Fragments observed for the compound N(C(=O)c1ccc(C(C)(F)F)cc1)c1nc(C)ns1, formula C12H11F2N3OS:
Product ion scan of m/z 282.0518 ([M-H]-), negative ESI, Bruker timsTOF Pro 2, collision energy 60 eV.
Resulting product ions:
101.040|4% 121.046|17% 146.041|3% 169.041|81% 189.047|100% 209.053|4%
Collision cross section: 162.5
